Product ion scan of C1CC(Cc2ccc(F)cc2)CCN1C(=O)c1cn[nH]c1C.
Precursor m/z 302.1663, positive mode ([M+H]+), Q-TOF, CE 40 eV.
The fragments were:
peak	Mass	Relative	Ion
1	109.0407	1.000	C5H5N2O+
2	194.1347	0.241	C12H17FN+
3	135.0614	0.051	C9H8F+
4	149.0770	0.025	C10H10F+
CCS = 177.1
